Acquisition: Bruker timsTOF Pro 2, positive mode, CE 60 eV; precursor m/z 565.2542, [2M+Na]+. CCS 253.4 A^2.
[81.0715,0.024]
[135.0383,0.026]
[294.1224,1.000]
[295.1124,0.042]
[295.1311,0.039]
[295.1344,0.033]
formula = C15H17N3O2
groups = amide, methoxy, benzene ring, pyrazole
smiles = COc1ccc(C(=O)Nc2[nH]nc(C3CC3)c2C)cc1
